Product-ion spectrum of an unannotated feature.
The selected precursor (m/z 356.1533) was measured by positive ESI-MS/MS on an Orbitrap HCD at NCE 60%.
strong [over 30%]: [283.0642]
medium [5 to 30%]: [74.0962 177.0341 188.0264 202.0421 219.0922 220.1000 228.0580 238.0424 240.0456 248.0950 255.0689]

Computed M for [M+H]+: 356.1533 - 1.0073 = 355.1460
Taking C20H22ClN3O from the 28 candidates at 5 ppm (+2.5 ppm error, RDBE 11).
Observed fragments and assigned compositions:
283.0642 C16H12ClN2O+, loss of diethylamine (C4H11N)
255.0689 C15H12ClN2+, loss of C5H11NO
238.0424 C15H9ClN+, loss of C5H14N2O
220.1000 C15H12N2+, loss of C5H11ClNO
219.0922 C15H11N2+, loss of C5H12ClNO
Suggested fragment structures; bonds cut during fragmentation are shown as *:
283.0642 *Cc1cc(Nc2ccnc3cc(Cl)ccc23)ccc1O
255.0689 *c1ccc(Nc2ccnc3cc(Cl)ccc23)cc1*
Identified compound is amodiaquine; C20H22ClN3O; c1cc2c(Nc3ccc(O)c(CN(CC)CC)c3)ccnc2cc1Cl
What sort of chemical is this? Aminoquinolines and derivatives
